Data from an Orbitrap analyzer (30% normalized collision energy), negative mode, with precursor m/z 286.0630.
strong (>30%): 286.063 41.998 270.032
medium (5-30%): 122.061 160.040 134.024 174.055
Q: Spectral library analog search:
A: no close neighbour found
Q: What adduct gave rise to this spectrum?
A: [M-H]-
Q: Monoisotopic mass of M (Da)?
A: 287.0713
Q: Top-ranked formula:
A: C16H14ClNO2
Q: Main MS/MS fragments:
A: 270.032 C15H9ClNO2-, 174.055 C10H8NO2-, 160.040 C9H6NO2-, 134.024 C7H4NO2-, 122.061 C7H8NO-, 41.998 CNO-
Q: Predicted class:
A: Cinnamic acid amides
Q: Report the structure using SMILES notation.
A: Clc1ccc(C=CC(=O)Nc2cccc(OC)c2)cc1
